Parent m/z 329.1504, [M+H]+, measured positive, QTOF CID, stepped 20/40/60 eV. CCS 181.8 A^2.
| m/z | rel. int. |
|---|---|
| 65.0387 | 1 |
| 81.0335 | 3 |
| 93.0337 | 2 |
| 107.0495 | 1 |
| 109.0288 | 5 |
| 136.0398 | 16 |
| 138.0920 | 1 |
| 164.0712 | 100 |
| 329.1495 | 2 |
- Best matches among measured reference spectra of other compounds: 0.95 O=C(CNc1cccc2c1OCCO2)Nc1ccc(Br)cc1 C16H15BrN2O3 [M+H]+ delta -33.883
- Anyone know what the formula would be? C18H20N2O4
- Best-matching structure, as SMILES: COc1ccc(C)cc1NC(=O)CNc1cccc2c1OCCO2
- Assigned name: 2-[(2,3-dihydro-1,4-benzodioxin-5-yl)amino]-N-(2-methoxy-5-methylphenyl)acetamide
